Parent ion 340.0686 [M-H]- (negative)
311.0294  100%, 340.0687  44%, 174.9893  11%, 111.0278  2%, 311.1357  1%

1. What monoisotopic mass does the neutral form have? 341.0756
2. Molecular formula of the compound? C15H19NO4S2
3. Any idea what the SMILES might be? CCOc1ccc(NS(=O)(=O)c2ccc(CC)s2)cc1CO
4. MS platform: Bruker timsTOF Pro 2
5. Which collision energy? 20 eV
6. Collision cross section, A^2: 181.6
